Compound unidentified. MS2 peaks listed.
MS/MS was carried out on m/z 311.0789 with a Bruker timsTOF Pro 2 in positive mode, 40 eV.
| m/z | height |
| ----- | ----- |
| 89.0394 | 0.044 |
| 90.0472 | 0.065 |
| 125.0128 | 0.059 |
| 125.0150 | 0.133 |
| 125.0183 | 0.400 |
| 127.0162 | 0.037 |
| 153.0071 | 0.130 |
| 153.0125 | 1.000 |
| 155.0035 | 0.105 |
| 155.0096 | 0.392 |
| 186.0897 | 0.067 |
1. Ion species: [M+H]+
2. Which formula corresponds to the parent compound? C14H15ClN2O4
3. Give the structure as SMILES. Cc1cccc(C(=O)N2CCN(C(=O)C(=O)O)CC2)c1Cl
